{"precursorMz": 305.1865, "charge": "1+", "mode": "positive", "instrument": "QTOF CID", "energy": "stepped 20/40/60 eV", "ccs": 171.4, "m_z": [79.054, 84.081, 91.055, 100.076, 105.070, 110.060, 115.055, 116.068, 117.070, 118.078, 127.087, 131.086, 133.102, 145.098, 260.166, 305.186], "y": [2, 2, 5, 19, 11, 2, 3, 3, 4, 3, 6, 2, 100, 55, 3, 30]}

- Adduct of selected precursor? [M+H]+
- Composition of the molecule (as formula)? C17H24N2O3
- What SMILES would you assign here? Cc1cc(C)cc(C)c1CC(=O)N1CCCC(O)(C(N)=O)C1
